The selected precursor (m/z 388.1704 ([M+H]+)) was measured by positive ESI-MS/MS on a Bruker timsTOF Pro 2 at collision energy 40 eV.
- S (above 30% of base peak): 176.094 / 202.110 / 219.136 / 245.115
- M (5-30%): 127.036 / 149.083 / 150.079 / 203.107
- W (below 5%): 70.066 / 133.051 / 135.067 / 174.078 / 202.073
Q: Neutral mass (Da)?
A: 387.1619
Q: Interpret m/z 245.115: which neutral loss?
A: C7H7F2N
Q: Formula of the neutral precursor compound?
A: C18H19F2N7O
Q: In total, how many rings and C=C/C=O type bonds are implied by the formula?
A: 12
Q: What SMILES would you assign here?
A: Cn1ncc2c(N3CCN(C(=O)NCc4ccc(F)cc4F)CC3)ncnc21
